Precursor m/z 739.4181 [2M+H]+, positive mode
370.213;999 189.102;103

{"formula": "C21H27N3O3", "smiles": "c1(NC(=O)C2(NC(C)=O)CCC(C)CC2)cccc(-c2nc(C)c(C)o2)c1", "instrument": "Bruker timsTOF Pro 2", "collision_energy": "20 eV", "ccs": "266.7"}
